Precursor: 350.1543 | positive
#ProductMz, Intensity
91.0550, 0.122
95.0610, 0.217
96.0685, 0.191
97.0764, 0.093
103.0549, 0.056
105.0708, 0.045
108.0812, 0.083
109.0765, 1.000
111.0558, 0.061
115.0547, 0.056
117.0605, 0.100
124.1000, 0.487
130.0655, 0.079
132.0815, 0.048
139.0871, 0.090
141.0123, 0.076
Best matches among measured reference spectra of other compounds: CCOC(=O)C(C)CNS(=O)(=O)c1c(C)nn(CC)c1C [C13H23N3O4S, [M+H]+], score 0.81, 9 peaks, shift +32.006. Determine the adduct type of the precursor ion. [M+H]+. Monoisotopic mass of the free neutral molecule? 349.1460. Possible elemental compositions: C17H23N3O3S (+2.9 ppm), C14H22ClF2N5O (-3.1 ppm), C10H23F3N5O3P (-5.8 ppm), C10H17F6N7 (+5.9 ppm), C14H24F5NOS (-8.2 ppm); 60 CHNOPSFCl formulas within 10 ppm. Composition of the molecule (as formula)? C17H23N3O3S. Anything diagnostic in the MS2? 91.0550 = benzyl/tropylium. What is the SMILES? CCn1nc(C)c(S(=O)(=O)N2CCOC(c3ccccc3)C2)c1C. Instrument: Bruker timsTOF Pro 2. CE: 60 eV. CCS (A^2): 184.9.
